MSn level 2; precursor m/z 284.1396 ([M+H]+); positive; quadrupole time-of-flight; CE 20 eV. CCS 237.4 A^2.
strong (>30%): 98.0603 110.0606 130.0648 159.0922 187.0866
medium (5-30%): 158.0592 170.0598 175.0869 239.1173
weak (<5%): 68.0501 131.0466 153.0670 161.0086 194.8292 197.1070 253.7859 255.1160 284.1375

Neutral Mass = 283.1321
Precursor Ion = C16H18N3O2+
Formula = C16H17N3O2
Smiles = o1nc(C)c(CNC(=O)Cc2c[nH]c3ccccc23)c1C
Name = N-[(3,5-dimethyl-1,2-oxazol-4-yl)methyl]-2-(1H-indol-3-yl)acetamide
